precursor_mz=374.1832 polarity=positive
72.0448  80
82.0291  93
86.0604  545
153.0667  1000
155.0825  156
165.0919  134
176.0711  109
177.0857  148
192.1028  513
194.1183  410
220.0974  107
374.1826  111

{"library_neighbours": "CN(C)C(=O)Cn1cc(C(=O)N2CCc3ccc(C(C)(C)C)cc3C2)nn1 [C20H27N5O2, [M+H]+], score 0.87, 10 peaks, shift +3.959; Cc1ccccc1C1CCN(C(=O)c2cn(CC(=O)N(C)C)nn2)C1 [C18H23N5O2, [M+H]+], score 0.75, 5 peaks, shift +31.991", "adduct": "[M+H]+", "formula": "C18H23N5O4", "fragments": "194.1183 C11H16NO2+; 192.1028 C11H14NO2+; 176.0711 C10H10NO2+; 165.0919 C10H13O2+; 86.0604 C4H8NO+", "smiles": "COc1cc2c(cc1OC)CN(C(=O)c1cn(CC(=O)N(C)C)nn1)CC2", "instrument": "Bruker timsTOF Pro 2", "collision_energy": "20/40/60 eV combined", "ccs": "195.5"}
